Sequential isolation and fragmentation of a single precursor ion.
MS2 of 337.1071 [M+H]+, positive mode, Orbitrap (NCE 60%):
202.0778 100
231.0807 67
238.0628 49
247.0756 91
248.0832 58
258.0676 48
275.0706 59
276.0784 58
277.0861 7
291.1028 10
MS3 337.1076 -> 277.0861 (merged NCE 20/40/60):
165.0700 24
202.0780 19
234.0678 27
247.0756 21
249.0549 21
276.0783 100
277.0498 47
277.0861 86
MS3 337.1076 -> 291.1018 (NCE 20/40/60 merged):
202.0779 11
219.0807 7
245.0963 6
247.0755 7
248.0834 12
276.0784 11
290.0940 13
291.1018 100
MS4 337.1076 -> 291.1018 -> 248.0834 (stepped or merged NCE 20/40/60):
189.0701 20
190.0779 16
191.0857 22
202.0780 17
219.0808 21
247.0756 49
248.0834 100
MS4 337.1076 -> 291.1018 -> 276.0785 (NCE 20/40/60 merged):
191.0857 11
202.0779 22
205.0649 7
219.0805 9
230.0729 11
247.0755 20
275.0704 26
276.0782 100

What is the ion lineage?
C20H17O5+ -(C2H4O2)-> C18H13O3+
C20H17O5+ -(CH2O2)-> C19H15O3+ -(C2H3O)-> C17H12O2+
C20H17O5+ -(CH2O2)-> C19H15O3+ -(CH3)-> C18H12O3+
What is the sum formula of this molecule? C20H16O5
What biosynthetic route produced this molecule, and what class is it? Polyketides; Polycyclic aromatic polyketides
Elucidated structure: COc1cccc2c1C(=O)c1ccc3c(c1C2=O)C(=O)CC(C)(O)C3
Proposed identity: 8-O-methyltetrangomycin
Genus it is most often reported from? Streptomyces
